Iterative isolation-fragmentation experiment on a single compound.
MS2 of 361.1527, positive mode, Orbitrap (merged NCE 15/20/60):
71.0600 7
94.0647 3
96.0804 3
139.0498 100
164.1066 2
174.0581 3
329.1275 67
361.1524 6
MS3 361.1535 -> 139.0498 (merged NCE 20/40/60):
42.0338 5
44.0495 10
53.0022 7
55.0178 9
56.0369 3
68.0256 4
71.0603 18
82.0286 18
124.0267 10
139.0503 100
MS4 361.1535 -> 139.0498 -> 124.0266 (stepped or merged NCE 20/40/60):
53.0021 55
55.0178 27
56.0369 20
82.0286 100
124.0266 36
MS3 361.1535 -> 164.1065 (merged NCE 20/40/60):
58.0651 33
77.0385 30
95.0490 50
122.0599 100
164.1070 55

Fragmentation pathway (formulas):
C14H25N4O5S+ -(C8H18N2O3S)-> C6H7N2O2+ -(CH3)-> C5H4N2O2+
Fragmented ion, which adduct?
[M+H]+
What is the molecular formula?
C14H24N4O5S
Enter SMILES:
COc1nn(C)cc1C(=O)NCC1(OC)CCN(S(C)(=O)=O)CC1
